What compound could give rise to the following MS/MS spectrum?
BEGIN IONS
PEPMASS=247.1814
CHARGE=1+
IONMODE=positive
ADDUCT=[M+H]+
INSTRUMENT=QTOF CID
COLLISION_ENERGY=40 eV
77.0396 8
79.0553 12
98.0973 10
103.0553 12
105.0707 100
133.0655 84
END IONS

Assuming [M+H]+, what neutral mass results? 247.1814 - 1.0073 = 246.1741 Da.
10 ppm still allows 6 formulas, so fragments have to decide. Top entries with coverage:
C12H23FN2O2 -0.9 ppm, 4%
C15H22N2O +3.7 ppm, 100%
C8H19FN8 +10.0 ppm, 47%
Formula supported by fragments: C15H22N2O, +3.7 ppm, RDBE 6.
Subformula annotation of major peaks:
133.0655 C9H9O+, loss of C6H14N2
105.0707 C8H9+, loss of C7H14N2O
103.0553 C8H7+, loss of C7H16N2O
98.0973 C6H12N+, loss of C9H11NO
79.0553 C6H7+, loss of C9H16N2O
Bond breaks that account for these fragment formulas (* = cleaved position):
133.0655 *C(=O)c1cc(C)ccc1C
105.0707 *c1cc(C)ccc1C
103.0553 *c1cc(C)ccc1C
98.0973 *C1CNCCC1C
The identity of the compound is Cc1ccc(C)c(C(=O)NC2CNCCC2C)c1, formula C15H22N2O.
Stereochemical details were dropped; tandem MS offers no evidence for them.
